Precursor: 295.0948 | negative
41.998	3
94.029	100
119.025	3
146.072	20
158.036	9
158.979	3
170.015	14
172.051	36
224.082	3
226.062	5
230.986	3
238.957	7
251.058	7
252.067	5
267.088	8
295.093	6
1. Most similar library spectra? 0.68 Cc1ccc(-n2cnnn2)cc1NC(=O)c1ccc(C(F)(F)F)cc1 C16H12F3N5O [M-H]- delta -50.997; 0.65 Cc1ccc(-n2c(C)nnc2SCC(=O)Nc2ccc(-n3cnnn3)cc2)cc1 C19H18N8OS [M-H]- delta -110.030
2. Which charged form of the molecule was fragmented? [M-H]-
3. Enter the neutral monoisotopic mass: 296.1022
4. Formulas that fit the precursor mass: C14H12N6O2 (-0.3 ppm), C10H17FN2O7 (+0.3 ppm), C13H22ClFO2S (+2.6 ppm), C9H12F4N6O (+4.1 ppm); 24 CHNOPSFCl formulas within 5 ppm
5. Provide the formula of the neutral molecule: C14H12N6O2
6. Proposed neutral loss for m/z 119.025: C8H8N4O
7. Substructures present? amide, benzene ring, pyridine
8. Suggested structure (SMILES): C(=O)(Nc1cccc(-n2nnnc2C)c1)c1ccc(=O)[nH]c1
9. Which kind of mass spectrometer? Orbitrap ID-X
10. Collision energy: NCE 30%
